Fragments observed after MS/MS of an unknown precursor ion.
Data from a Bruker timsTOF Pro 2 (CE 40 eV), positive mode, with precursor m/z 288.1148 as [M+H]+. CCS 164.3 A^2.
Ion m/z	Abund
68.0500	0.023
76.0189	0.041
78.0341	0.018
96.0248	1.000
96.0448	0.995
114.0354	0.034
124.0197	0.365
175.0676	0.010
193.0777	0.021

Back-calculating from [M+H]+, 288.1148 - 1.0073 yields a neutral mass of 287.1075 Da.
A 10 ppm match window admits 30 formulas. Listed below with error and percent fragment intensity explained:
C8H14FN9S -0.6 ppm, 100%
C15H14FN3O2 +1.8 ppm, 100%
C12H15F2N3O3 -2.2 ppm, 100%
C8H11F2N9O +7.2 ppm, 100%
No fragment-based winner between C15H14FN3O2 and C8H14FN9S; C15H14FN3O2 is assigned (+1.8 ppm, RDBE 10).
Reading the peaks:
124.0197 C6H3FNO+, loss of C9H12N2O
96.0448 C5H6NO+, loss of C10H9FN2O
96.0248 C5H3FN+, loss of C10H12N2O2
Annotated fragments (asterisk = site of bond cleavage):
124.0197 *C(=O)c1ccc(F)cn1
96.0448 *Oc1cccnc1
96.0248 *c1ccc(F)cn1
It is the C15H14FN3O2 compound drawn as O=C(c1ccc(F)cn1)N1CCC(Oc2cccnc2)C1.
